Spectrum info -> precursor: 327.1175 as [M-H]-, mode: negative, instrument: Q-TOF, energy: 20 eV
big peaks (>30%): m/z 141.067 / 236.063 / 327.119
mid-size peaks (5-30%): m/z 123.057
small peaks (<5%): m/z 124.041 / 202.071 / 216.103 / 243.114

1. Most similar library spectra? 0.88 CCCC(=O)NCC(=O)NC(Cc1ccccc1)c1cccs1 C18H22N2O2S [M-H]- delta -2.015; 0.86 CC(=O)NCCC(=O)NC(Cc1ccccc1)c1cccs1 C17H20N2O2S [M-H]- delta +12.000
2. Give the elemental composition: C18H20N2O2S
3. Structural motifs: amide, benzene ring, thiophene
4. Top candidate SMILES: O=C(CNC(=O)C1CC1)NC(Cc1ccccc1)c1cccs1
